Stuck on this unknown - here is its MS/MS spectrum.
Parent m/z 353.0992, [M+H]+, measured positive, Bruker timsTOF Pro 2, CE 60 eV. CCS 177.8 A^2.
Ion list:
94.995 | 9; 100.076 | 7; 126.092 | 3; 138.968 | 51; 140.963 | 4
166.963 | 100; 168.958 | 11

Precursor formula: C16H21N2O3S2+. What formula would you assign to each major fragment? 166.963 C7H3OS2+, 138.968 C6H3S2+, 100.076 C5H10NO+. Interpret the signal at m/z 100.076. C5H10NO+. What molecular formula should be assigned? C16H20N2O3S2. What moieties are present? amide; tertiary amine; morpholine; thiophene. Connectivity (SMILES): O=C(c1cc2sccc2s1)N1CCOC(CN2CCOCC2)C1.
